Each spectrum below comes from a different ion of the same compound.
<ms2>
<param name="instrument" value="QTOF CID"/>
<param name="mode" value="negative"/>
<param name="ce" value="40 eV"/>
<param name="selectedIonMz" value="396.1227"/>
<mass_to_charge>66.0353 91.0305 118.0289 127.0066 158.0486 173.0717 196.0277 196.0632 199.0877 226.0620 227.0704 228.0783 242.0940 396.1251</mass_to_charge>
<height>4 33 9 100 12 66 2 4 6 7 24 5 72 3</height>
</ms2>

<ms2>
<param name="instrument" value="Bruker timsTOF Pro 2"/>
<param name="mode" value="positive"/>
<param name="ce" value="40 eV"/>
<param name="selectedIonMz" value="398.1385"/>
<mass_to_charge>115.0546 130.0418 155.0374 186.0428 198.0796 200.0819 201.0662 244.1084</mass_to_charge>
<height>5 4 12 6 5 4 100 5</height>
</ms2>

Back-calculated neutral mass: 397.1300 from 396.1227 as [M-H]-; 397.1312 from 398.1385 as [M+H]+.
Top-ranked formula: C20H20ClN5O2. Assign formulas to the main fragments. from the [M-H]- precursor, 242.0940 C13H12N3O2-; 226.0620 C12H8N3O2-; 173.0717 C10H9N2O-; 127.0066 C5H4ClN2-; 91.0305 C5H3N2-. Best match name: 1-(3-chloropyridin-2-yl)-4-[3-(2-methoxyphenyl)-1H-pyrazole-5-carbonyl]piperazine. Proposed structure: COc1ccccc1-c1cc(C(=O)N2CCN(c3ncccc3Cl)CC2)[nH]n1.
